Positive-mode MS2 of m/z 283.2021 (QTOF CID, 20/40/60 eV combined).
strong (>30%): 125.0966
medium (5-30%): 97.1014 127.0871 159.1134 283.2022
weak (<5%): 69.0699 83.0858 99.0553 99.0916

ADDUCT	[M+H]+
PRECURSOR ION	C15H27N2O3+
FORMULA	C15H26N2O3
NAME	methyl 4-(2,2,3,3-tetramethylcyclopropanecarbonyl)-1,4-diazepane-1-carboxylate
SMILES	COC(=O)N1CCCN(C(=O)C2C(C)(C)C2(C)C)CC1
